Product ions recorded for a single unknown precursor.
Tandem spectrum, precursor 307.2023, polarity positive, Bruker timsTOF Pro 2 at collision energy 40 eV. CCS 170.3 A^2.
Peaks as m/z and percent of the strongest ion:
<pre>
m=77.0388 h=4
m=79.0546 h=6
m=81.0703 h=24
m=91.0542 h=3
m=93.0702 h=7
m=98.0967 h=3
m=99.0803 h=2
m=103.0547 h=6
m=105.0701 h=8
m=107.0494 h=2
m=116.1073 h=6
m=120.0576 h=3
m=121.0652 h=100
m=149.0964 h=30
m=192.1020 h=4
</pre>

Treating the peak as [M+H]+ leaves a neutral of 307.2023 - 1.0073 = 306.1950 Da.
Against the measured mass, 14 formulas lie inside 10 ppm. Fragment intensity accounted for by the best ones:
C17H26N2O3 +2.2 ppm, 100%
C11H27N6O2P +5.6 ppm, 25%
C15H23FN6 -5.9 ppm, 29%
With C17H26N2O3, the peak at m/z 192.1020 becomes C11H14NO2+; with C15H23FN6 it stays unassigned.
Result: C17H26N2O3 explains the most MS/MS signal at +2.2 ppm, RDBE 6.
Identify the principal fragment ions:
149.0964 C10H13O+, loss of C7H14N2O2
121.0652 C8H9O+, loss of C9H18N2O2
116.1073 C6H14NO+, loss of C11H13NO2
105.0701 C8H9+, loss of C9H18N2O3
93.0702 C7H9+, loss of C10H18N2O3
81.0703 C6H9+, loss of C11H18N2O3
79.0546 C6H7+, loss of C11H20N2O3
Confirmed: CCOc1ccccc1CCNC(=O)NC1(CO)CCCC1 (C17H26N2O3).
